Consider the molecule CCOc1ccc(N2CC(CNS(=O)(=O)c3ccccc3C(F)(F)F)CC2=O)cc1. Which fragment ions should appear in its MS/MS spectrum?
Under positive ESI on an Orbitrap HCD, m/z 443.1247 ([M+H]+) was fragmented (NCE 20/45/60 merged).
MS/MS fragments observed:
m=84.044 h=24 = C4H6NO+
m=122.060 h=50 = C7H8NO+
m=123.068 h=11 = C7H9NO+
m=137.083 h=9 = C8H11NO+
m=145.026 h=12 = C7H4F3+
m=148.076 h=8 = C9H10NO+
m=150.091 h=96 = C9H12NO+
m=151.099 h=48 = C9H13NO+
m=204.102 h=14 = C12H14NO2+
m=234.137 h=12
m=280.088 h=30
m=443.125 h=100 = C20H22F3N2O4S+
